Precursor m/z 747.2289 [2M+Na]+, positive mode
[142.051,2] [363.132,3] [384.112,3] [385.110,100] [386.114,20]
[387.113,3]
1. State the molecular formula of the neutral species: C14H17F3N4O4
2. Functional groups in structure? amide, lactam, morpholine, pyrrolidine, trifluoromethyl
3. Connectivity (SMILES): Cc1noc(C2(C(F)(F)F)CCN(C(=O)CN3CCOCC3=O)C2)n1
4. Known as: 4-{2-[3-(3-methyl-1,2,4-oxadiazol-5-yl)-3-(trifluoromethyl)pyrrolidin-1-yl]-2-oxoethyl}morpholin-3-one
5. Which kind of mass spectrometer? Bruker timsTOF Pro 2
6. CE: stepped 20/40/60 eV
7. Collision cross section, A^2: 247.0
